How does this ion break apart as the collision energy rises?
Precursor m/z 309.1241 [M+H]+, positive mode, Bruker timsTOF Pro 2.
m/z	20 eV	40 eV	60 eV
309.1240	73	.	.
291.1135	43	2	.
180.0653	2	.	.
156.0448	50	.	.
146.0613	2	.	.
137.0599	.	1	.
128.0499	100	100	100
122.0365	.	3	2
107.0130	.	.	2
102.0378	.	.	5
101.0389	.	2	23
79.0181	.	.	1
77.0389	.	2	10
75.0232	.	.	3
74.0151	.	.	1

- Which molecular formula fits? C18H16N2O3
- SMILES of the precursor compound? COc1cc(NC(=O)c2nccc3ccccc23)cc(OC)c1
